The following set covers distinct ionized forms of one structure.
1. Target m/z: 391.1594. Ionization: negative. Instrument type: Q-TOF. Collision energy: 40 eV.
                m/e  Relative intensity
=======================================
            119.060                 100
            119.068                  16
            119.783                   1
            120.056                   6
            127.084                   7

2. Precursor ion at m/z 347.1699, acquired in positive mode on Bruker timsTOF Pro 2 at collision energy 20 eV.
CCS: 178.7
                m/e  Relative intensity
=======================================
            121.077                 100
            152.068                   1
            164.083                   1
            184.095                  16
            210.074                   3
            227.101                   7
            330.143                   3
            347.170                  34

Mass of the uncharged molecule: 346.1612 from 391.1594 as [M+HCOO]-, 346.1626 from 347.1699 as [M+H]+.
Formula: C15H21F3N4O2
Fragments: from the [M+H]+ precursor, 330.143 C15H19F3N3O2+, 227.101 C8H14F3N2O2+, 210.074 C8H11F3NO2+, 184.095 C7H13F3NO+
Smiles: COC1(C(F)(F)F)CCN(C(=O)NC2CCCc3cn[nH]c32)CC1
